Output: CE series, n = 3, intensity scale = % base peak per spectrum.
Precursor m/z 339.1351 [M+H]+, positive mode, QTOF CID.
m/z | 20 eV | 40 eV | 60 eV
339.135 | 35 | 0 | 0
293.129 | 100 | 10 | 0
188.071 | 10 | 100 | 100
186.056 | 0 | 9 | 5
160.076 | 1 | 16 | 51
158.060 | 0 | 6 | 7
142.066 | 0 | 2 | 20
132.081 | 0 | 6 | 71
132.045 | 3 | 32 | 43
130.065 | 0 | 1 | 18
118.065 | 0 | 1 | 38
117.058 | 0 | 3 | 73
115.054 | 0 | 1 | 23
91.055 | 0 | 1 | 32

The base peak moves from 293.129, C18H17N2O2+, at the lowest energy to 188.071, C11H10NO2+, at the highest.
FRAGMENTS: 293.129 C18H17N2O2+, 188.071 C11H10NO2+, 160.076 C10H10NO+, 142.066 C10H8N+, 132.081 C9H10N+, 132.045 C8H6NO+, 130.065 C9H8N+, 118.065 C8H8N+
FORMULA: C19H18N2O4
NAME: 2-[3-(1-methyl-2-oxo-1,2,3,4-tetrahydroquinoline-6-amido)phenyl]acetic acid
SMILES: CN1C(=O)CCc2cc(C(=O)Nc3cccc(CC(=O)O)c3)ccc21
